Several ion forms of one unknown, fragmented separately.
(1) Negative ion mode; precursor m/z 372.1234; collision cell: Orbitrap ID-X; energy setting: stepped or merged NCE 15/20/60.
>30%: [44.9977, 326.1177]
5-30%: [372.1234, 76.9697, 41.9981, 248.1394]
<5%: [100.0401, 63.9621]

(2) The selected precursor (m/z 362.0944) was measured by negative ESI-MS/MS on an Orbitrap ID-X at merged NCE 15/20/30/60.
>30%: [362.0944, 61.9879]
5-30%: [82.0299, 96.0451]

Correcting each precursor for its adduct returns 327.1252 from 372.1234 as [M+HCOO]-; 327.1250 from 362.0944 as [M+Cl]-.
1. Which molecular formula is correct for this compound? C14H21N3O4S
2. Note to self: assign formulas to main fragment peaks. from the [M+Cl]- precursor, 96.0451 C5H6NO-; 82.0299 C4H4NO-
3. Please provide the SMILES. CN(c1cccc(CNC(=O)NC2(C)COC2)c1)S(C)(=O)=O
